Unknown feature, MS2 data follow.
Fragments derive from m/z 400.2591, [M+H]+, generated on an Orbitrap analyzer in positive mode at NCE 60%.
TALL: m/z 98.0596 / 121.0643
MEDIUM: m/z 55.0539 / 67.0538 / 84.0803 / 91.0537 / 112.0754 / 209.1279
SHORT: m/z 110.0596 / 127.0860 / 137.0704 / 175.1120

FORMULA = C23H33N3O3
SMILES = C1CC(C(=O)NC(Cc2cccc(OC)c2)C2CC2)CN(C(=O)N2CCCC2)C1
